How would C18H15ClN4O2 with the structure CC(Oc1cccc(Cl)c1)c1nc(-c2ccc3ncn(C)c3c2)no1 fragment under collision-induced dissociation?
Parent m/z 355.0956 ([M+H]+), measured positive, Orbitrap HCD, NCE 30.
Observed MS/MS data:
**+++ (>30%)** 228.1006
**++ (5-30%)** 158.0712, 227.0928 [C12H11N4O+], 355.0954 [C18H16ClN4O2+]
